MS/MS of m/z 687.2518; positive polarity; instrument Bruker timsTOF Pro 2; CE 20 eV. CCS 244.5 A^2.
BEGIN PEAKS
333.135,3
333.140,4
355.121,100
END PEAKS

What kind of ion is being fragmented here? [2M+Na]+
Identify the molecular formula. C16H20N4O2S
